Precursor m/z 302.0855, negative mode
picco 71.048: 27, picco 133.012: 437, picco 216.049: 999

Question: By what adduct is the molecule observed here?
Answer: [M-H]-
Question: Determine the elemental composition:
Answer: C16H17NO3S
Question: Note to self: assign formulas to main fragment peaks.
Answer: 216.049 C12H10NOS-; 133.012 C8H5S-
Question: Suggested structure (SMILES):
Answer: CC(CN(C(=O)c1cc2ccccc2s1)C1CC1)C(=O)O
Question: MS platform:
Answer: Bruker timsTOF Pro 2
Question: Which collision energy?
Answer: 20 eV
Question: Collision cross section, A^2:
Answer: 182.3
